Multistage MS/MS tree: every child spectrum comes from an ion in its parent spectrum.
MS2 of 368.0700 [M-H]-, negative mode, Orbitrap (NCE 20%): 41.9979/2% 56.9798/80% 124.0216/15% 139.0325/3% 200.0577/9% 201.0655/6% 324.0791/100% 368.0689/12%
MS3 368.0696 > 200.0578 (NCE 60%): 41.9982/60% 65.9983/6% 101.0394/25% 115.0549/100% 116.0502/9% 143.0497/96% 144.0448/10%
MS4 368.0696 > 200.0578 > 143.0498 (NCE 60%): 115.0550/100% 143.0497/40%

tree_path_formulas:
C18H14N3O4S- -(C7H6NO2S)-> C11H8N2O2- -(CHN2O)-> C10H7O-
Suggest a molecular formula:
C18H15N3O4S
Structure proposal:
CC(=NNC(=O)c1c(-c2ccccc2)noc1C)c1ccc(C(=O)O)s1
Name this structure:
5-{N-[(5-methyl-3-phenyl-4-isoxazolyl)carbonyl]ethanehydrazonoyl}-2-thiophenecarboxylic acid
